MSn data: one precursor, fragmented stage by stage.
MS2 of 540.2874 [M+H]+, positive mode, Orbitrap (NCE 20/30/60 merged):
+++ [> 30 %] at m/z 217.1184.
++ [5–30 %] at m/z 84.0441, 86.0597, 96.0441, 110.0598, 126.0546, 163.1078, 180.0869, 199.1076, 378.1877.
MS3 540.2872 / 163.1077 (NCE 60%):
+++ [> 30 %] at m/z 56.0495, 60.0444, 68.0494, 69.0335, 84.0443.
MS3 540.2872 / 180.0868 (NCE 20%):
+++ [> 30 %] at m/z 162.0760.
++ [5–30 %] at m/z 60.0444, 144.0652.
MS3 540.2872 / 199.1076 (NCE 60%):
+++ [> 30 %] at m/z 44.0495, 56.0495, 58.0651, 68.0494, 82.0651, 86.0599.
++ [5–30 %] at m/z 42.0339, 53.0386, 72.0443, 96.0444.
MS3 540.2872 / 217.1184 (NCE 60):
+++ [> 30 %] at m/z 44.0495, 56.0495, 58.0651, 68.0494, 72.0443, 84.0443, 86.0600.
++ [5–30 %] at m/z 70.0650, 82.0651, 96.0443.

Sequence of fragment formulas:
C21H42N5O11+, minus C15H27N3O8 gives C6H15N2O3+
C21H42N5O11+, minus C15H28N4O6 gives C6H14NO5+
C21H42N5O11+, minus C12H27N3O8 gives C9H15N2O3+
C21H42N5O11+, minus C12H25N3O7 gives C9H17N2O4+
{"formula": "C21H41N5O11", "class": "Organic oxygen compounds > Organooxygen compounds > Carbohydrates and carbohydrate conjugates", "np_class": "Carbohydrates; Polyols; Amino cyclitols", "smiles": "CNC1C(OC2OC(CO)C(N)C(O)C2O)OC2CC(N)C(OC3C(N)CC(N)C(O)C3O)OC2C1O", "name": "apramycin", "reported_from": "Streptoalloteichus hindustanus"}
